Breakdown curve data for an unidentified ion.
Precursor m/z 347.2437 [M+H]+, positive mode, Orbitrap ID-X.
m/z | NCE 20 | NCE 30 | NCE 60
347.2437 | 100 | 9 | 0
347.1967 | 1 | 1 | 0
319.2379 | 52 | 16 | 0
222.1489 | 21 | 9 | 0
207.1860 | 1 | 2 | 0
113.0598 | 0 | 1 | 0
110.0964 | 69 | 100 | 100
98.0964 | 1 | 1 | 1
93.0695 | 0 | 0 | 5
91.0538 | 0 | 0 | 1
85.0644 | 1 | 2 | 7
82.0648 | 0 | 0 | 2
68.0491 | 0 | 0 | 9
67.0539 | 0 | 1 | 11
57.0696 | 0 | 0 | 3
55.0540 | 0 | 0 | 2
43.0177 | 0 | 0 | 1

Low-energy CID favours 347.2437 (C19H31N4O2+), whereas high-energy CID favours 110.0964 (C7H12N+).
fragments: 222.1489 C13H20NO2+; 110.0964 C7H12N+; 67.0539 C5H7+
formula: C19H30N4O2
smiles: C1(C(=O)N2C3CCC2CC(n2cc(C(C)(C)C)nn2)C3)CCOCC1
